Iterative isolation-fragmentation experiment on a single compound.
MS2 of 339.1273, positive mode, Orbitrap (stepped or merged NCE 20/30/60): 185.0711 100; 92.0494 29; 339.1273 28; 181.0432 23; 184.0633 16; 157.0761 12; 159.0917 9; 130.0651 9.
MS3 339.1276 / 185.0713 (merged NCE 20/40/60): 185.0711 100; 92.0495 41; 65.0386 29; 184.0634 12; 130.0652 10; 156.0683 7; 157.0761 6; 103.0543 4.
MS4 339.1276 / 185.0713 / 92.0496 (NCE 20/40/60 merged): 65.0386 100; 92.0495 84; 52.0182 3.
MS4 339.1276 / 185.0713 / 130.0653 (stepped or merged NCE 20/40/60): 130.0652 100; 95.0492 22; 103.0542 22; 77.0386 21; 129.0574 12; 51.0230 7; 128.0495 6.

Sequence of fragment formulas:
C18H19N4OS+, minus C7H10N2S gives C11H9N2O+, minus C5H3NO gives C6H6N+
C18H19N4OS+, minus C7H10N2S gives C11H9N2O+, minus C2HNO gives C9H8N+
1. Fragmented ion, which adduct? [M+H]+
2. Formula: C18H18N4OS
3. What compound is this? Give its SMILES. O=C(Nc1nc2c(s1)CCCC2)c1cccn1Cc1ccncc1
